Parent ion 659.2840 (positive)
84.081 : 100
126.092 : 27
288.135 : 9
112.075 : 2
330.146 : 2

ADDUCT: [2M+H]+
FORMULA: C17H19N3O4
FRAGMENTS: 288.135 C15H18N3O3+; 126.092 C7H12NO+; 84.081 C5H10N+
SMILES: CC(=O)N1CCC(C)(c2nc(-c3ccc4c(c3)OCCO4)no2)C1
INSTRUMENT: Bruker timsTOF Pro 2
COLLISION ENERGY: 60 eV
CCS: 239.4
